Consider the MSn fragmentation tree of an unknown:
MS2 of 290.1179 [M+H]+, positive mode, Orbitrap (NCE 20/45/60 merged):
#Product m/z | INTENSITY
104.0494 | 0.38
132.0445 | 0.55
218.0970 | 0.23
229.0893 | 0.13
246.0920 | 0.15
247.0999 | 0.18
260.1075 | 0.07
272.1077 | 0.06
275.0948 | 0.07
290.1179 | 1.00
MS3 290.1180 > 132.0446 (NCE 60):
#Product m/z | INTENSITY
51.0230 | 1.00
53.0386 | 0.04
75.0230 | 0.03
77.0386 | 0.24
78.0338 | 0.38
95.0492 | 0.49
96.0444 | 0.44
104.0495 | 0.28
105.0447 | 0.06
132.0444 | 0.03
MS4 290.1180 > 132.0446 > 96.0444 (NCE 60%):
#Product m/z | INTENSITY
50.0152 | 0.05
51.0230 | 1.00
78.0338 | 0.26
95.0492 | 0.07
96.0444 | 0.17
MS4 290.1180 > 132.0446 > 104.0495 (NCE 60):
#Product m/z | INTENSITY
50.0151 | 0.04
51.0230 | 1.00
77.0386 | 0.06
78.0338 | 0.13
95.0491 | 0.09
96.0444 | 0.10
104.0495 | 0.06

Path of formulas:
C19H16NO2+ -(C11H10O)-> C8H6NO+ -(C3)-> C5H6NO+
C19H16NO2+ -(C11H10O)-> C8H6NO+ -(CO)-> C7H6N+
What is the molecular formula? C19H15NO2. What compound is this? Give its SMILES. COc1ccc2cc(C(=O)C=Cc3cccnc3)ccc2c1.
